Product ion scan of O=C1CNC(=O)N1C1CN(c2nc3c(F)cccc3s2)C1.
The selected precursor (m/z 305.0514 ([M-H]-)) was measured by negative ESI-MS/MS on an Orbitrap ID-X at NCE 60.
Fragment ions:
41.998 100 CNO-
167.008 54 C7H4FN2S-
166.012 41 C8H5FNS-
193.023 40 C9H6FN2S-
99.019 33 C3H3N2O2-
83.024 23 C3H3N2O-
125.035 8 C5H5N2O2-
166.000 7 C7H3FN2S-
222.050 6 C10H9FN3S-
151.997 6 C7H3FNS-
81.993 4 C3NO2-
